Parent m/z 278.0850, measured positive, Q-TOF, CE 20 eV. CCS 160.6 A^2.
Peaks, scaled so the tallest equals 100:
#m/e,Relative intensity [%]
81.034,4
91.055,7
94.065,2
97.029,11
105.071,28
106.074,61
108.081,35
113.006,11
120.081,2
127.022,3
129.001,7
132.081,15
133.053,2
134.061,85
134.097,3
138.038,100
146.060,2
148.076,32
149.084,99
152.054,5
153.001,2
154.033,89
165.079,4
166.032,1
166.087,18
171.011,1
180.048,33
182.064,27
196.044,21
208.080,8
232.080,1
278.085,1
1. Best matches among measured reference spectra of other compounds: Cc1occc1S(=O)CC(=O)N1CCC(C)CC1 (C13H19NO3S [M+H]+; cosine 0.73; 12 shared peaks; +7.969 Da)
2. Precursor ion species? [M+H]+
3. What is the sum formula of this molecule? C14H15NO3S
4. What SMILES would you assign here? Cc1ccc(NC(=O)CS(=O)c2ccoc2C)cc1
5. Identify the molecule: 2-[(2-methylfuran-3-yl)sulfinyl]-N-(4-methylphenyl)acetamide
